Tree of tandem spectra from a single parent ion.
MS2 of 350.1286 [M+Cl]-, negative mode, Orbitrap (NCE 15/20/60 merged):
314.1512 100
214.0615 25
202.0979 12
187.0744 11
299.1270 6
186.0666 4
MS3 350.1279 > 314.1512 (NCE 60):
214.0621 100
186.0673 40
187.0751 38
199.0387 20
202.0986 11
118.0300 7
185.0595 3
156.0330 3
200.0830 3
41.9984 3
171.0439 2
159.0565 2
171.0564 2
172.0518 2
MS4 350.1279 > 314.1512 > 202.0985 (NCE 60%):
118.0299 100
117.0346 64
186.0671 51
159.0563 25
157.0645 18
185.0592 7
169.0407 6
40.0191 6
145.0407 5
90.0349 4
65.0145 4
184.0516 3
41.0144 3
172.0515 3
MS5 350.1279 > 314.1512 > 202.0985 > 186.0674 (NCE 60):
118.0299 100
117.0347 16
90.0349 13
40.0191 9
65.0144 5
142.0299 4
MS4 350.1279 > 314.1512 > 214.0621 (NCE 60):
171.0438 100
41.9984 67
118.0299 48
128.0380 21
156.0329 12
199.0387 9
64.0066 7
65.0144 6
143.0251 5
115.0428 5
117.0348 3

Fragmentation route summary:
C17H21ClN3O3- -(ClH)-> C17H20N3O3- -(C6H8O2)-> C11H12N3O- -(CH4)-> C10H8N3O-
C17H21ClN3O3- -(ClH)-> C17H20N3O3- -(C6H12O)-> C11H8N3O2-
FORMULA	C17H21N3O3
SMILES	COc1cccc(-c2cc(NC(=O)C3CCOCC3)n(C)n2)c1
